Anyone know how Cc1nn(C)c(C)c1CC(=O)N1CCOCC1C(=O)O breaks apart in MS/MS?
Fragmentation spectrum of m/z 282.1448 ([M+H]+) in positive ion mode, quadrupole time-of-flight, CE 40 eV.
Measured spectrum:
# MINOR (below 5%)
82.066 [C5H8N+]
# INTERMEDIATE (5-30%)
151.087 [C8H11N2O+]	169.098
# DOMINANT (above 30% of base peak)
123.092 [C7H11N2+]
